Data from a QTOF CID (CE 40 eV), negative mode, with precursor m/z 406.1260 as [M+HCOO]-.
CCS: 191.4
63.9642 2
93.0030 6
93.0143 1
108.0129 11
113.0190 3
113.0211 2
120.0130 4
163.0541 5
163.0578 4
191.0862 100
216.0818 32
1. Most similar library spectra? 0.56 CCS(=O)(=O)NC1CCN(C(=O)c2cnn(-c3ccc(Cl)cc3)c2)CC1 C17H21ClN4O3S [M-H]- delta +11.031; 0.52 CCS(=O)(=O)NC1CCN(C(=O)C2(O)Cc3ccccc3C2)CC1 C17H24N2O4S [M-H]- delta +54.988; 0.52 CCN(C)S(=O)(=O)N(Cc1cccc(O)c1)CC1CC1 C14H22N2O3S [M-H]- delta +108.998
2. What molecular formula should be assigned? C15H21F2N3O3S
3. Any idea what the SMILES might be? c1(F)cc(F)ccc1CNC(=O)NC1CCN(S(=O)(=O)CC)CC1
4. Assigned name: 1-[(2,4-difluorophenyl)methyl]-3-[1-(ethanesulfonyl)piperidin-4-yl]urea
